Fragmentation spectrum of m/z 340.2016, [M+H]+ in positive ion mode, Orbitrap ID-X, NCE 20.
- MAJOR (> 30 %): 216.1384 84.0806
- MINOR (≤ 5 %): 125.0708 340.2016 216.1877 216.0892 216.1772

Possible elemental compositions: C20H25N3O2 (-1.0 ppm), C15H26ClN7 (+1.5 ppm), C12H27ClFN7O (-1.9 ppm); 14 CHNOPSFCl formulas within 5 ppm
Provide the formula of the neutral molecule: C20H25N3O2
Note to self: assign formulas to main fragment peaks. 216.1384 C14H18NO+; 125.0708 C6H9N2O+; 84.0806 C5H10N+
Determine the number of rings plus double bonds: 10
Functional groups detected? amide; benzene ring; piperidine; pyrimidine
Suggested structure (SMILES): Cc1cc(C)nc(OC2CCCN(C(=O)CCc3ccccc3)C2)n1
